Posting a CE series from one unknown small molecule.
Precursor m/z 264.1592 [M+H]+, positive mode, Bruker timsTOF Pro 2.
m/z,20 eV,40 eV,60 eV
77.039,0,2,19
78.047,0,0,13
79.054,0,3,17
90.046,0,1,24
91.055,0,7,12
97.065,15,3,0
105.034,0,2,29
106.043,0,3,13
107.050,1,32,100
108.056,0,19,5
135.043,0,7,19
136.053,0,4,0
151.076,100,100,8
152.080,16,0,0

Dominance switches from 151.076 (C9H11O2+) to 107.050 (C7H7O+) across the collision energy range.
Major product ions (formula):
151.076 C9H11O2+; 135.043 C8H7O2+; 108.056 C7H8O+; 107.050 C7H7O+; 106.043 C7H6O+; 105.034 C7H5O+; 97.065 C6H9O+; 91.055 C7H7+
Composition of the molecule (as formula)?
C15H21NO3
2D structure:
COc1ccc(CNC(=O)C2CC2(C)C)cc1OC
